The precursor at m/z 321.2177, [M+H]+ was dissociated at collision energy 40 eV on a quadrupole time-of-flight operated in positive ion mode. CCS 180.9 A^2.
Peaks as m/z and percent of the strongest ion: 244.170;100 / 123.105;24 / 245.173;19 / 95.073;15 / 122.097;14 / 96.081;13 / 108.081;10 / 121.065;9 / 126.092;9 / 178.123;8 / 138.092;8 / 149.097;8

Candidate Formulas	C18H28N2O3 (+1.3 ppm), C13H29ClN6O (+4.0 ppm), C11H25FN8O2 (+6.2 ppm), C16H25FN6 (-6.4 ppm), C14H24N8O (+9.7 ppm); 16 CHNOPSFCl formulas within 10 ppm
Formula	C18H28N2O3
Fragments	244.170 C16H22NO+; 126.092 C7H12NO+; 123.105 C8H13N+; 122.097 C8H12N+; 121.065 C8H9O+; 108.081 C7H10N+; 96.081 C6H10N+; 95.073 C6H9N+
Smiles	CCc1cccc(OCCN2CCCC(O)(CC(=O)NC)C2)c1
